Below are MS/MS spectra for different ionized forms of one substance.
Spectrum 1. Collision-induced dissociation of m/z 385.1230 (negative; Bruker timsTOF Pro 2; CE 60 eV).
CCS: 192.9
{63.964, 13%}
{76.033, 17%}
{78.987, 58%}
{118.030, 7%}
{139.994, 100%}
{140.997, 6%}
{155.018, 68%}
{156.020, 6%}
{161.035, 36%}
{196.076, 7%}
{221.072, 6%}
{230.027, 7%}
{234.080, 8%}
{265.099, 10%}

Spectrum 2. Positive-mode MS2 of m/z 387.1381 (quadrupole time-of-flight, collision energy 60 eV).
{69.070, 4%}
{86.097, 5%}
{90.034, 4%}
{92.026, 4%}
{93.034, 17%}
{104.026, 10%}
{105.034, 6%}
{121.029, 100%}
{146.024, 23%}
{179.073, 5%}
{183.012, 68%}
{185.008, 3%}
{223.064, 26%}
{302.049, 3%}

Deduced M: 386.1303 from 385.1230 as [M-H]-, 386.1308 from 387.1381 as [M+H]+.
1. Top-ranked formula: C20H22N2O4S
2. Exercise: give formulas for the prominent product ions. from the [M-H]- precursor, 161.035 C8H5N2O2-, 155.018 C7H7O2S-, 139.994 C6H4O2S-, 78.987 CH3O2S-, 76.033 C6H4-
3. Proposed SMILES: CS(=O)(=O)c1ccc(C(=O)Nc2ccccc2C(=O)NC2CCCC2)cc1
